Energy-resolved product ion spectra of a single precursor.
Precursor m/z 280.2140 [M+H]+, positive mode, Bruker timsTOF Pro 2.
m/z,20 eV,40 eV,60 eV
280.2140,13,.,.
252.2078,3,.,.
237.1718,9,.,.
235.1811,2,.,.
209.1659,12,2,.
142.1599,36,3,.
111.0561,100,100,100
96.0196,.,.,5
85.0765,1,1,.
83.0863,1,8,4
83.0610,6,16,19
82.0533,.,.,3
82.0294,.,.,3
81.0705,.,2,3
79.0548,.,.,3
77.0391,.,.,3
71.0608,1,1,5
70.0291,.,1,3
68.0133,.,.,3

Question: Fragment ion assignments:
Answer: 142.1599 C9H20N+
Question: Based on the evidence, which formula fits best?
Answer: C14H25N5O
Question: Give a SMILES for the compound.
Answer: NCCn1cc(C(=O)NCCCC2CCCCC2)nn1
Question: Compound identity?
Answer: 1-(2-aminoethyl)-N-(3-cyclohexylpropyl)-1H-1,2,3-triazole-4-carboxamide
